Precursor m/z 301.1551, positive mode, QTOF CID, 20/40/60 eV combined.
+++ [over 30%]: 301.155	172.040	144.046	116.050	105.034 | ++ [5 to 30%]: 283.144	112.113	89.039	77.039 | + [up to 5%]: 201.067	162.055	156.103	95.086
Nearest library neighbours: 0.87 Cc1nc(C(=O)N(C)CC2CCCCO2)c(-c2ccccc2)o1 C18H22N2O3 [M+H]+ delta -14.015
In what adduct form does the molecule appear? [M+H]+
Chemical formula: C17H20N2O3
Rings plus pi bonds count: 9
Suggested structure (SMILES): O=C(c1ncoc1-c1ccccc1)N1CCCCC(CO)C1
